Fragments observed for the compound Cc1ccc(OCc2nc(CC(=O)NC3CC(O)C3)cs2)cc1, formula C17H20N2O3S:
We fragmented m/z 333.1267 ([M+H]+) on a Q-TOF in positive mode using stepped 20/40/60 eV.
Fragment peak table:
m/e	RA	annotation
110.0068	0.286	C5H4NS+
111.0145	0.465	C5H5NS+
112.0218	0.178	C5H6NS+
138.0069	0.241
139.0101	0.191	C6H5NOS+
207.0601	0.071	C10H11N2OS+
218.0643	0.165	C12H12NOS+
225.0701	0.367	C10H13N2O2S+
226.0779	1.000	C10H14N2O2S+
246.0590	0.122	C13H12NO2S+
315.1165	0.075	C17H19N2O2S+
333.1273	0.795	C17H21N2O3S+
